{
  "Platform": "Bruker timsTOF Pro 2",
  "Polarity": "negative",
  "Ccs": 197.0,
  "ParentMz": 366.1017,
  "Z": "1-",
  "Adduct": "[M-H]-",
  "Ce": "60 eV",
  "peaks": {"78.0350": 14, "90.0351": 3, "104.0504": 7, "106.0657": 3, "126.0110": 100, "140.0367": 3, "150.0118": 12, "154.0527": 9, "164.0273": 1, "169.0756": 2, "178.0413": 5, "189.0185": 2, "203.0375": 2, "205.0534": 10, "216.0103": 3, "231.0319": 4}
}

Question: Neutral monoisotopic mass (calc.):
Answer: 367.1088
Question: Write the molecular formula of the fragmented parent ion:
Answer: C20H17ClN3O2-
Question: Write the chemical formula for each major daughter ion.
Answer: 231.0319 C12H8ClN2O-; 205.0534 C11H10ClN2-; 178.0413 C11H4N3-; 154.0527 C10H6N2-; 104.0504 C7H6N-; 78.0350 C5H4N-
Question: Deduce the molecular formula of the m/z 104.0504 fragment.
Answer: C7H6N-
Question: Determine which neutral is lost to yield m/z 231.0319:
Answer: C8H9NO
Question: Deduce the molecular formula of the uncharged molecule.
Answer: C20H18ClN3O2
Question: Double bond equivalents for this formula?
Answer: 13
Question: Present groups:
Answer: amide; benzene ring; pyrazole; aryl chloride
Question: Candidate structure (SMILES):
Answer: CCc1c(C(=O)Nc2ccc3c(c2)COC3)cnn1-c1cccc(Cl)c1
Question: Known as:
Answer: 1-(3-chlorophenyl)-N-(1,3-dihydro-2-benzofuran-5-yl)-5-ethyl-1H-pyrazole-4-carboxamide
